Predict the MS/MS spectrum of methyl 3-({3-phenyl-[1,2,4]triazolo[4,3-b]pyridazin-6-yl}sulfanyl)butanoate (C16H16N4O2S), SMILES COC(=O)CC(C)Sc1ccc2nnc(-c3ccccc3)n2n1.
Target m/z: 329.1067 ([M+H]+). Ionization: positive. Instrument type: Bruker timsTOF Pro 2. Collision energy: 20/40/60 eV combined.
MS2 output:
# m/z Height ion
73.011 0.54 C3H5S+
75.007 0.03
91.022 0.07 C3H7OS+
101.006 0.58 C4H5OS+
133.033 1.00 C5H9O2S+
135.029 0.06
197.083 0.05 C11H9N4+
229.056 0.02 C11H9N4S+
329.107 0.38 C16H17N4O2S+
CCS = 173.2
